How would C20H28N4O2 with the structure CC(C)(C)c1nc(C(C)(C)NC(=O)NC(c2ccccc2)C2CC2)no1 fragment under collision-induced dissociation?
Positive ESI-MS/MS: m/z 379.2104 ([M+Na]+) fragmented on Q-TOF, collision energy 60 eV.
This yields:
91.0552,100%|111.0638,4%|115.0518,4%|115.0549,5%|116.0641,32%|
128.0506,7%|129.0699,21%|131.0858,21%|145.0771,5%|177.0728,4%
